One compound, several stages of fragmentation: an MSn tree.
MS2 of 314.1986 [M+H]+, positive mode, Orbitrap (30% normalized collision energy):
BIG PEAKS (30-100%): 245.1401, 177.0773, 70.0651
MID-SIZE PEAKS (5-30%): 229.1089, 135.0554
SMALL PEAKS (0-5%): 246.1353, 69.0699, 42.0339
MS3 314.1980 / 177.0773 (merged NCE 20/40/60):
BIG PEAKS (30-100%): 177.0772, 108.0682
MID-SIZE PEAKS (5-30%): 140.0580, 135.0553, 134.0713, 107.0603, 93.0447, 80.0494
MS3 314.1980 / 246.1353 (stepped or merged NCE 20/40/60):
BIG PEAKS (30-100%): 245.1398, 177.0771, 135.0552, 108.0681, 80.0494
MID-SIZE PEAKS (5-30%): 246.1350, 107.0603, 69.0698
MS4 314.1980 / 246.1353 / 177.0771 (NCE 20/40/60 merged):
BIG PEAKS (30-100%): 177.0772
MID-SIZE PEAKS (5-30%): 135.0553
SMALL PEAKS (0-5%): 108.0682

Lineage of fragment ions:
C17H24N5O+, minus C9H15N gives C8H9N4O+
C17H24N5O+, minus C5H8 gives C12H16N5O+, minus C4H7N gives C8H9N4O+
Question: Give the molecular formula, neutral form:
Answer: C17H23N5O
Question: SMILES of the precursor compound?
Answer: CN(c1cc(-c2nc(C3(N)CCC3)no2)ccn1)C1CCCC1
